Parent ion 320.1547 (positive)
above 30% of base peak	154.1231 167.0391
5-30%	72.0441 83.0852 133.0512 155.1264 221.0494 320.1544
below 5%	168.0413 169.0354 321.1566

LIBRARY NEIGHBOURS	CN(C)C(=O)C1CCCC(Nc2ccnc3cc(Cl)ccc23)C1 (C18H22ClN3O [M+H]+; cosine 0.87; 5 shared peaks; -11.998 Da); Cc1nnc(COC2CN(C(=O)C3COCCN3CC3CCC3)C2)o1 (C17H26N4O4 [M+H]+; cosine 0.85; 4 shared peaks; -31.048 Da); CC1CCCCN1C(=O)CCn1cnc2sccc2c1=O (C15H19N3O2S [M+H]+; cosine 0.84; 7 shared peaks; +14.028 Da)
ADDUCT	[M+H]+
NEUTRAL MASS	319.1467
FORMULA	C15H21N5OS
FRAGMENTS	221.0494 C9H9N4OS+; 167.0391 C6H7N4S+; 154.1231 C9H16NO+; 133.0512 C6H5N4+; 72.0441 C3H6NO+
NAME	N-cyclohexyl-3-({1-methyl-1H-pyrazolo[3,4-d]pyrimidin-4-yl}sulfanyl)propanamide
SMILES	Cn1ncc2c(SCCC(=O)NC3CCCCC3)ncnc21
INSTRUMENT	Bruker timsTOF Pro 2
COLLISION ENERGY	20/40/60 eV combined
CCS	179.8
